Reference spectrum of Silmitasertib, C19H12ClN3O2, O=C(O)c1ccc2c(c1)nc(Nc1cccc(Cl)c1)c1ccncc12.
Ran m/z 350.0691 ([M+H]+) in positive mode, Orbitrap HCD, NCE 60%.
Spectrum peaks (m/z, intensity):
masses: [170.0601, 179.0605, 195.0551, 197.0706, 223.0503, 241.0606, 314.0920, 350.0685]
heights: [221, 742, 218, 219, 674, 999, 550, 322]
assignment: [null, "C12H7N2+", "C12H7N2O+", "C12H9N2O+", "C13H7N2O2+", null, "C19H12N3O2+", "C19H13ClN3O2+"]
